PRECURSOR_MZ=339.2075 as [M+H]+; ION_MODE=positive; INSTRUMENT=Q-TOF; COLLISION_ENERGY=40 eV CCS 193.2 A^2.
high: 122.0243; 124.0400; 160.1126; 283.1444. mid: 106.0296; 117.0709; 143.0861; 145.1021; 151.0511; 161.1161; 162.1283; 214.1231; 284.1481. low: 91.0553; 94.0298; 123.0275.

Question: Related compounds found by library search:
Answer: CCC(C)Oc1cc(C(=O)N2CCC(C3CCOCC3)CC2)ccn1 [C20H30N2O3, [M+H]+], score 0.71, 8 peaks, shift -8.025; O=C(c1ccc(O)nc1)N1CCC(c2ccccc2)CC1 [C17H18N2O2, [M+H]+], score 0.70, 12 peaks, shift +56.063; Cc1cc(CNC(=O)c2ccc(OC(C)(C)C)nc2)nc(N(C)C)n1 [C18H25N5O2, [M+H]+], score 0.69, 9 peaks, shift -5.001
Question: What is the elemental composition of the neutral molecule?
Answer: C21H26N2O2
Question: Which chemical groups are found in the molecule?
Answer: amide, benzene ring, pyridine, pyrrolidine
Question: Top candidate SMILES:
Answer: CC(C)COc1ccc(C(=O)N2CCC(c3ccccc3)C2C)cn1
Question: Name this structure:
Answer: 5-(2-methyl-3-phenylpyrrolidine-1-carbonyl)-2-(2-methylpropoxy)pyridine
